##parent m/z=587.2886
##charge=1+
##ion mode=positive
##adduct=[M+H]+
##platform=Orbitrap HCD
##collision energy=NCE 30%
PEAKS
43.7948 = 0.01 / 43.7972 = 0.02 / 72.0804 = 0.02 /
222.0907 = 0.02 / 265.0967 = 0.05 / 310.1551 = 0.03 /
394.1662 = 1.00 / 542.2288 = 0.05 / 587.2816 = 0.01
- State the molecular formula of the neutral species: C34H34N8O2
- So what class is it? Benzenoids > Benzene and substituted derivatives > Anilides
- Name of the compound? PDGFRalpha kinase inhibitor 1
- Molecular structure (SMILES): Cc1ccc(NC(=O)c2ccc(CN(CCN(C)C)C(=O)c3cccnc3)cc2)cc1Nc1nccc(-c2cccnc2)n1
